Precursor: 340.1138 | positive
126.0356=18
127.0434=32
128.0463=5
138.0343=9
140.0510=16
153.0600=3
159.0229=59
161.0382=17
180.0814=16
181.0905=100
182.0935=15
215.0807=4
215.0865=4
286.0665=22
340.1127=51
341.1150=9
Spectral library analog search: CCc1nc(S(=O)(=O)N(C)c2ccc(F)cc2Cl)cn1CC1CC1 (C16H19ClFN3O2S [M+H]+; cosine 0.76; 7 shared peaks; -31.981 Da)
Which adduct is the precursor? [M+H]+
Anyone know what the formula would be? C15H18FN3O3S
Propose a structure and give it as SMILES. O=S(=O)(Nc1cc(F)ccc1OCC1CC1)c1c(C)n[nH]c1C
Which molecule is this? N-[2-(cyclopropylmethoxy)-5-fluorophenyl]-3,5-dimethyl-1H-pyrazole-4-sulfonamide
MS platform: Bruker timsTOF Pro 2
CE: 20 eV
Collision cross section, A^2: 176.9
